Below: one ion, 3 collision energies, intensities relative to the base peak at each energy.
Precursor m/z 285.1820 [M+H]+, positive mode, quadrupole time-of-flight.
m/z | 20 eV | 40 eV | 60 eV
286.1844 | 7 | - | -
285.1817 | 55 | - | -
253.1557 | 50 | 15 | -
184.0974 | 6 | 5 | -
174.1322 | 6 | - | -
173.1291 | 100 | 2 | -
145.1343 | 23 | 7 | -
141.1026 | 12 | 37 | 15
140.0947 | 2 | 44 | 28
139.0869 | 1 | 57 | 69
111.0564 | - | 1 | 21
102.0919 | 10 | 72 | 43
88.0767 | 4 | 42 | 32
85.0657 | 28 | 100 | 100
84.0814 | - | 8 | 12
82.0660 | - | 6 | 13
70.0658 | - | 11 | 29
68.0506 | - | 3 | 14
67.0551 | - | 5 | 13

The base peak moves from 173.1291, C8H17N2O2+, at the lowest energy to 85.0657, C5H9O+, at the highest.
Which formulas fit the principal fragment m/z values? 253.1557 C13H21N2O3+; 173.1291 C8H17N2O2+; 145.1343 C7H17N2O+; 141.1026 C7H13N2O+; 140.0947 C7H12N2O+; 139.0869 C7H11N2O+; 111.0564 C5H7N2O+; 102.0919 C5H12NO+
Molecular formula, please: C14H24N2O4
Which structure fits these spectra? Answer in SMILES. COCCN1CCCN(C(=O)C2OCCC2C)CC1=O
